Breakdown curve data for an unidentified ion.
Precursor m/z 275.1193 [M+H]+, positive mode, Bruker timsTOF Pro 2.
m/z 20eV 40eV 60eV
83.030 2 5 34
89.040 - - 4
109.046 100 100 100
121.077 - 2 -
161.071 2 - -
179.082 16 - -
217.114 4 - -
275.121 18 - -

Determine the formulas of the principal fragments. 179.082 C9H11N2O2+, 109.046 C7H6F+
Empirical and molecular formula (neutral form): C15H15FN2O2
Structure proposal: O=C(CO)Nc1cccc(NCc2ccc(F)cc2)c1
Q: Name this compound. N-(3-{[(4-fluorophenyl)methyl]amino}phenyl)-2-hydroxyacetamide
